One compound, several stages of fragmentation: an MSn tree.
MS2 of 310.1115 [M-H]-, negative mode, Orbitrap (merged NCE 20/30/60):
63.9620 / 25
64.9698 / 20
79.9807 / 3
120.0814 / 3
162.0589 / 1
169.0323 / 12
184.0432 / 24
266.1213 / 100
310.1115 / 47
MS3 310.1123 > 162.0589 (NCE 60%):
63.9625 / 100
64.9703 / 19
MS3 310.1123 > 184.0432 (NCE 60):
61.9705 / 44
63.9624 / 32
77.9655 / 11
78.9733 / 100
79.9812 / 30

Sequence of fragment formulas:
C15H20NO4S- -(C9H8O2)-> C6H12NO2S-
C15H20NO4S- -(C7H10O2)-> C8H10NO2S-
FORMULA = C15H21NO4S
SMILES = Cc1ccc(C)c(S(=O)(=O)N2CCCC2CCC(=O)O)c1
